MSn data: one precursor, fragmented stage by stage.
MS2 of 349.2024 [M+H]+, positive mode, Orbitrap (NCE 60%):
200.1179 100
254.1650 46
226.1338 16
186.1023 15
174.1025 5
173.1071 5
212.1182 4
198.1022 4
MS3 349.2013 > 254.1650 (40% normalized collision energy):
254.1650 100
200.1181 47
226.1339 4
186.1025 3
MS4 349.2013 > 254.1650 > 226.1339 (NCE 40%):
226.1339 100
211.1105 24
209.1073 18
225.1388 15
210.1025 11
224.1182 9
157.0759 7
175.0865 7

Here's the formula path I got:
C21H25N4O+ -(C5H5NO)-> C16H20N3+ -(C2H4)-> C14H16N3+
1. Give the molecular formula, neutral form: C21H24N4O
2. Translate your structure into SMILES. Cc1cc(C)c2ccc(N3CCCC(COc4ccncc4)C3)nc2n1
